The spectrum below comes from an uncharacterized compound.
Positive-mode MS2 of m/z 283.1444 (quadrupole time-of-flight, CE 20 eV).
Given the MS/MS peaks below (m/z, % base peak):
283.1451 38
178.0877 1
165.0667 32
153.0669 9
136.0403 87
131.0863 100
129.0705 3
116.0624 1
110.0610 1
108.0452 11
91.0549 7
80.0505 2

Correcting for [M+H]+, the parent compound comes out at 283.1444 - 1.0073 = 282.1371 Da.
24 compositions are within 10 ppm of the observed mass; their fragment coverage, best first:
C17H18N2O2 +1.0 ppm, 100%
C14H19FN2O3 -3.0 ppm, 100%
C10H18N8S -1.4 ppm, 95%
C7H19FN8OS -5.4 ppm, 93%
C9H20ClFN6O 0.0 ppm, 92%
Tied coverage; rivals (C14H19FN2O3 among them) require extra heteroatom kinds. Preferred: C17H18N2O2, +1.0 ppm, RDBE 10.
With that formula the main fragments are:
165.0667 C8H9N2O2+, loss of C9H10
153.0669 C7H9N2O2+, loss of C10H10
136.0403 C7H6NO2+, loss of C10H13N
131.0863 C10H11+, loss of C7H8N2O2
108.0452 C6H6NO+, loss of C11H13NO
Pretty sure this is o1cnc(C2CC2)c1C(=O)NCC1CC1c1ccccc1 - formula checks out as C17H18N2O2.
